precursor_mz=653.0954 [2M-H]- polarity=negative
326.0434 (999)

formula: C14H14ClNO6
instrument: Bruker timsTOF Pro 2
collision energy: 20 eV
ccs: 231.7
